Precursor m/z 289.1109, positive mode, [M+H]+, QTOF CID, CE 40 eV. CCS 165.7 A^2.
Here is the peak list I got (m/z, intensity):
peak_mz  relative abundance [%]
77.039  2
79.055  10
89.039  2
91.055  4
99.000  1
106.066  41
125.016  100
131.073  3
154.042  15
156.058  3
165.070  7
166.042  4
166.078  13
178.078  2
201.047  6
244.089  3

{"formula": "C16H17ClN2O", "smiles": "CN(Cc1ccccc1Cl)C(=O)C(N)c1ccccc1"}
